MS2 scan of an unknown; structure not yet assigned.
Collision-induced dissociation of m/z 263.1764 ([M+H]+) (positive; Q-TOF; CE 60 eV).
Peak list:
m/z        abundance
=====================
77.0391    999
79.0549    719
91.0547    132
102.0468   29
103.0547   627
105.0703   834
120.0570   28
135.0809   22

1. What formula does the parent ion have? C15H23N2O2+
2. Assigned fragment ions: 105.0703 C8H9+, 103.0547 C8H7+, 91.0547 C7H7+, 79.0549 C6H7+, 77.0391 C6H5+
3. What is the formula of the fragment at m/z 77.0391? C6H5+
4. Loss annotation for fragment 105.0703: C7H14N2O2
5. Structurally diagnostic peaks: 91.0547 = benzyl/tropylium, 77.0391 = phenyl
6. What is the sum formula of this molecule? C15H22N2O2
7. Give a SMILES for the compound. COc1cccc(CNC2(C(N)=O)CCCC2)c1C
8. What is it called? 1-{[(3-methoxy-2-methylphenyl)methyl]amino}cyclopentane-1-carboxamide
